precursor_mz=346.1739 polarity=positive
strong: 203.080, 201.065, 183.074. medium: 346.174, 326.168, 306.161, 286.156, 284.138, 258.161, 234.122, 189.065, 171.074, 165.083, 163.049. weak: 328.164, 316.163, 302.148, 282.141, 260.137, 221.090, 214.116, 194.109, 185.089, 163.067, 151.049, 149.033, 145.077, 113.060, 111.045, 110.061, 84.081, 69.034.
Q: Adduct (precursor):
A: [M+H]+
Q: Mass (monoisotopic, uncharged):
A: 345.1664
Q: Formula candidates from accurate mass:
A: C16H22F3N3O2 (+0.6 ppm), C11H28FN5O2S2 (-0.6 ppm), C16H25F2N3OS (-5.8 ppm), C18H23N3O4 (-6.5 ppm); 46 CHNOPSFCl formulas within 10 ppm
Q: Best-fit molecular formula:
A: C16H22F3N3O2
Q: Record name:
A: N,2-dimethyl-N-{[2-(trifluoromethyl)-5H,6H,7H,8H-imidazo[1,2-a]pyridin-6-yl]methyl}oxolane-3-carboxamide
Q: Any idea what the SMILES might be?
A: CC1OCCC1C(=O)N(C)CC1CCc2nc(C(F)(F)F)cn2C1
Q: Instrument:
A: Bruker timsTOF Pro 2
Q: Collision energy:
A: 40 eV
Q: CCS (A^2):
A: 171.4
